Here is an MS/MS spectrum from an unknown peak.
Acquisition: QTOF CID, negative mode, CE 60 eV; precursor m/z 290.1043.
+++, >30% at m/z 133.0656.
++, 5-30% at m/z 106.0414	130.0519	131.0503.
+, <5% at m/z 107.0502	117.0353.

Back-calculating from [M-H]-, 290.1043 + 1.0073 yields a neutral mass of 291.1116 Da.
29 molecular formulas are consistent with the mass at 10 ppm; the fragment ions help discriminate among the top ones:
C8H17N7O3S +0.7 ppm, 100%
C15H17NO5 +3.1 ppm, 100%
C9H18N5O4P +6.6 ppm, 100%
C8H14FN7O4 +8.4 ppm, 100%
C10H15F2N5O3 -9.3 ppm, 100%
Tied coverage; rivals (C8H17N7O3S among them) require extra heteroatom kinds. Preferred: C15H17NO5, +3.1 ppm, RDBE 8.
Interpretation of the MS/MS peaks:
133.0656 C9H9O-, loss of C6H7NO4
131.0503 C9H7O-, loss of C6H9NO4
130.0519 C5H8NO3-, loss of C10H8O2
106.0414 C7H6O-, loss of C8H10NO4
Proposed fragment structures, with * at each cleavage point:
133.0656 *C1CCOc2ccccc21
131.0503 *C1CCOc2ccccc21
130.0519 *N1CCOCC1C(=O)O
106.0414 *COc1ccccc1*
Structure: O=C(O)C1COCCN1C(=O)C1CCOc2ccccc21 (C15H17NO5).
